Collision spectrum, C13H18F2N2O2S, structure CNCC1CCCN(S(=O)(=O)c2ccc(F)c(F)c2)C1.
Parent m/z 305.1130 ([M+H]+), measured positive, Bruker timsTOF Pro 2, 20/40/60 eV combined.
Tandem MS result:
data = [(82.065, 11, "C5H8N+"), (96.081, 5, "C6H10N+"), (97.088, 4, "C6H11N+"), (113.020, 45, "C6H3F2+"), (141.026, 9), (176.982, 30, "C6H3F2O2S+"), (220.024, 14, "C8H8F2NO2S+"), (274.071, 11, "C12H14F2NO2S+"), (305.114, 100, "C13H19F2N2O2S+")]
